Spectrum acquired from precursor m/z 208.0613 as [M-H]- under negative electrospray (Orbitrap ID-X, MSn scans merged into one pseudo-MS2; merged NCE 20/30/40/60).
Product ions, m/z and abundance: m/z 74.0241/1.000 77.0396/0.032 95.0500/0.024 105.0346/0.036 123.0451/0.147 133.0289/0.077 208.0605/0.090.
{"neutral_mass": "209.0688", "precursor_ion": "C10H10NO4-", "diagnostic_ions": "74.0241 = glycinate", "formula": "C10H11NO4", "groups": "carboxylic acid; amide; phenol; benzene ring", "smiles": "O=C(O)CNC(=O)Cc1ccc(O)cc1", "name": "4-Hydroxyphenylacetylglycine"}
